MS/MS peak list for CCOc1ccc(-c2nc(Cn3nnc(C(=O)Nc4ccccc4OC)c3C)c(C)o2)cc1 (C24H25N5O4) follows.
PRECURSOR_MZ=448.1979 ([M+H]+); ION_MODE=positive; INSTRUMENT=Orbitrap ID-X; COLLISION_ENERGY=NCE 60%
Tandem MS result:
43.0177|0.04 C2H3O+ / 105.0331|0.06 C7H5O+ / 120.0440|0.58 C7H6NO+ / 121.0281|0.04 C7H5O2+ / 148.0753|1.00 C9H10NO+ / 149.0594|0.03 / 188.0703|0.39 C11H10NO2+ / 216.1018|0.97 C13H14NO2+.
